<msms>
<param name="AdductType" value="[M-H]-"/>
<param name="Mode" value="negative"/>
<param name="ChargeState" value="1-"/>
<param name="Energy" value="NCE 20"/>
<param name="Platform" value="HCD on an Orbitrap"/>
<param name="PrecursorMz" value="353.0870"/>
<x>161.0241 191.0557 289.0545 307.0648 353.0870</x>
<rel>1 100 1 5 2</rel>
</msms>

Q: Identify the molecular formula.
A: C16H18O9
Q: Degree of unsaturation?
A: 8
Q: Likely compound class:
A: Organooxygen compounds / Alcohols and polyols
Q: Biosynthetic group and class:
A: Shikimates and Phenylpropanoids / Phenylpropanoids (C6-C3) / Cinnamic acids and derivatives
Q: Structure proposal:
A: OC(=O)C1(O)CC(O)C(O)C(OC(=O)C=Cc2ccc(O)c(O)c2)C1
Q: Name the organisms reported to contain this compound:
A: Malus pumila, Malus domestica, Hypericum perforatum, Prunus domestica and 418 more
